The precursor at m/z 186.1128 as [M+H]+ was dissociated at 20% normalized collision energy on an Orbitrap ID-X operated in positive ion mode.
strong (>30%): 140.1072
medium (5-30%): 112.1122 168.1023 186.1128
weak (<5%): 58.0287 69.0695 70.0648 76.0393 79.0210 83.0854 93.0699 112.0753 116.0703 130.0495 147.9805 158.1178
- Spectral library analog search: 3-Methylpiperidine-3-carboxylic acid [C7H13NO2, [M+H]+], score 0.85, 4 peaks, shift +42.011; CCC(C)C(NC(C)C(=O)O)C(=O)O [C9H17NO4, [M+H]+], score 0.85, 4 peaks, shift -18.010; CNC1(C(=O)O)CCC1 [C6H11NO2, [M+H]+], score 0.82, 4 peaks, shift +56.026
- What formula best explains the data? C9H15NO3
- SMILES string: O=C(O)CN1CCCCCCC1=O
- Give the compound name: 2-(2-oxoazocan-1-yl)acetic acid
